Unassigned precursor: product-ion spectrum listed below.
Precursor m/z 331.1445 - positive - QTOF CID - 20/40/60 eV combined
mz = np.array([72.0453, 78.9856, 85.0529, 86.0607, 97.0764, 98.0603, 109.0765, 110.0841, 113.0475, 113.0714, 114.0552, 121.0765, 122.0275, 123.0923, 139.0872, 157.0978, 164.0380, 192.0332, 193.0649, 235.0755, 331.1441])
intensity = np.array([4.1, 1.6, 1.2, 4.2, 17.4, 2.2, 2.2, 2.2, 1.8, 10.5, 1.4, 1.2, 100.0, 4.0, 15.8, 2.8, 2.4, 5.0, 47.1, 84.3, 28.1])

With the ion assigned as [M+H]+, the free molecule has mass 331.1445 - 1.0073 = 330.1372.
Accurate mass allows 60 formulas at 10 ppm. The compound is C13H22N4O4S (+3.2 ppm, 5 rings plus double bonds).
Top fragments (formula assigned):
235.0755 C8H15N2O4S+, loss of C5H8N2
193.0649 C6H13N2O3S+, loss of C7H10N2O
192.0332 C6H10NO4S+, loss of C7H13N3
139.0872 C7H11N2O+, loss of C6H12N2O3S
122.0275 C3H8NO2S+, loss of C10H15N3O2
113.0714 C5H9N2O+, loss of C8H14N2O3S
97.0764 C5H9N2+, loss of C8H14N2O4S
Substructures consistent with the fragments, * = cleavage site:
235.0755 *C1COCCN1C(=O)CN(C)S(C)(=O)=O
193.0649 *CCN(*)C(=O)CN(C)S(C)(=O)=O
139.0872 *OCC(*)c1c(C)n[nH]c1C
122.0275 *CN(C)S(C)(=O)=O
Answer: C13H22N4O4S, CS(=O)(=O)N(C)CC(=O)N1CCOCC1c1c(C)n[nH]c1C
